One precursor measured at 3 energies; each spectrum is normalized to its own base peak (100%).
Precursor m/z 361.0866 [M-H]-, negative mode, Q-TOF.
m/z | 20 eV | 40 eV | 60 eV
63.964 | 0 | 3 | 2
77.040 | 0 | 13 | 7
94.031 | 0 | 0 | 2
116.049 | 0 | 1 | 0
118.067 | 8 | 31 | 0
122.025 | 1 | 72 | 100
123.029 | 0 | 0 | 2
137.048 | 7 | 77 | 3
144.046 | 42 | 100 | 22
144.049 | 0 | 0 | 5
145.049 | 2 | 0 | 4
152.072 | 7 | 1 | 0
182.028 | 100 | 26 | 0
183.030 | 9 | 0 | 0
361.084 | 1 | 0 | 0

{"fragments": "182.028 C8H8NO2S-; 144.046 C9H6NO-; 137.048 C7H7NO2-; 118.067 C8H8N-; 77.040 C6H5-", "formula": "C17H18N2O5S", "smiles": "COc1ccc(NC(=O)NC2CS(=O)(=O)c3ccccc32)cc1OC"}
